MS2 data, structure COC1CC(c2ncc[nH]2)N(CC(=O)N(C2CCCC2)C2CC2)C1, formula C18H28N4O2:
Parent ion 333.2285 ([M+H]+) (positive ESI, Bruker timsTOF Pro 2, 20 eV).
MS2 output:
126.1287 <54> [C8H16N+]
165.1035 <40> [C9H13N2O+]
180.1141 <192> [C9H14N3O+]
208.1090 <58> [C10H14N3O2+]
233.1655 <118> [C14H21N2O+]
265.1921 <1000> [C15H25N2O2+]
333.2293 <671> [C18H29N4O2+]
Ion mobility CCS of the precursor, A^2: 182.7
